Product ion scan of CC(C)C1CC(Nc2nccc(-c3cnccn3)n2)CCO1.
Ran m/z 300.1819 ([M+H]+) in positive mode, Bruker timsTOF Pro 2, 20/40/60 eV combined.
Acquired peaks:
**30-100%** 174.0785 [C8H8N5+], 200.0941 [C10H10N5+], 300.1827 [C16H22N5O+]
**5-30%** 109.1022 [C8H13+], 127.1125 [C8H15O+], 132.0564 [C7H6N3+], 133.0644, 157.0528 [C8H5N4+], 158.0628, 212.0940 [C11H10N5+], 230.1045 [C11H12N5O+]
**0-5%** 81.0714 [C6H9+], 83.0868 [C6H11+], 97.1023 [C7H13+], 105.0460 [C6H5N2+], 106.0410 [C5H4N3+], 159.0670 [C8H7N4+], 186.0790 [C9H8N5+]
CCS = 174.1
